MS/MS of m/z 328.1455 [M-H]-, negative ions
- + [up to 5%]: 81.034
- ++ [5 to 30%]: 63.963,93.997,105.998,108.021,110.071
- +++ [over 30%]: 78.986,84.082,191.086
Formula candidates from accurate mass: C15H24ClF4N (-1.7 ppm), C13H23N5O3S (+1.9 ppm), C11H25F2N5S2 (+2.5 ppm), C11H28N3O4PS (-3.2 ppm); 41 CHNOPSFCl formulas within 10 ppm. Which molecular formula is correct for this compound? C13H23N5O3S. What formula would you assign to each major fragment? 191.086 C7H15N2O2S-; 84.082 C5H10N-; 78.986 CH3O2S-. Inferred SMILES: CCn1cc(NC(=O)N(C)C2CCN(S(C)(=O)=O)CC2)cn1. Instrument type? Bruker timsTOF Pro 2. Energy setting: 40 eV. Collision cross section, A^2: 182.7.
